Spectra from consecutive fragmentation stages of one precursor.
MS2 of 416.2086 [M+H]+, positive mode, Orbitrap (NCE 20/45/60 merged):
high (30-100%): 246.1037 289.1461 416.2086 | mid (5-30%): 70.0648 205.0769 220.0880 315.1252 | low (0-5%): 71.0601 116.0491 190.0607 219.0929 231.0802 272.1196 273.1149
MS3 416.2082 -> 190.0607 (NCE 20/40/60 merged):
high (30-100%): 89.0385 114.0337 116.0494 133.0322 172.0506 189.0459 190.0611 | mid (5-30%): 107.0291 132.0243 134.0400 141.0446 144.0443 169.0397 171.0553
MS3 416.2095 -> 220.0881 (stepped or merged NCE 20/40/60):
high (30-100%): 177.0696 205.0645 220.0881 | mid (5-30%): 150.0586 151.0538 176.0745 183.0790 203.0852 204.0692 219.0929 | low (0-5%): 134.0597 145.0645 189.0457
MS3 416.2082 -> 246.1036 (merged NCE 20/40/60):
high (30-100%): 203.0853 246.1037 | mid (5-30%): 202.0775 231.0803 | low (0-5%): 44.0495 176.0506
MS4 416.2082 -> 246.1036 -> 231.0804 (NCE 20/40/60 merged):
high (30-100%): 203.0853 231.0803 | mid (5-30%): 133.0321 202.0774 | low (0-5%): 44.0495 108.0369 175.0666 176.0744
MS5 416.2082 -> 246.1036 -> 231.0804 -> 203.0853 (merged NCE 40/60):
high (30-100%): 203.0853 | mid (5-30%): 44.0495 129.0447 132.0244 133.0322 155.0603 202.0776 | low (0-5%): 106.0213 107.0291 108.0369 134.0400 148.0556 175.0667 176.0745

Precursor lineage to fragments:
C21H27FN5O3+ -(C10H16N2O2)-> C11H11FN3O+
C21H27FN5O3+ -(C8H14N2O2)-> C13H13FN3O+ -(CH3)-> C12H10FN3O+ -(CO)-> C11H10FN3+
formula	C21H26FN5O3
smiles	c1(N2CCN(C(=O)NC3CCOCC3)CC2)ncnc(-c2ccc(OC)cc2)c1F
